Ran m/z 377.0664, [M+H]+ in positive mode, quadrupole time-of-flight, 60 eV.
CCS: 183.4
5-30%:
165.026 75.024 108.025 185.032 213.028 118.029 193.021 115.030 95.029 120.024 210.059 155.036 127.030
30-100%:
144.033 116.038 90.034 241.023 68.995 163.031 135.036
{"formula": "C17H8F4N4O2", "smiles": "N#Cc1c(F)cccc1NC(=O)c1ccc(-c2noc(C(F)(F)F)n2)cc1"}
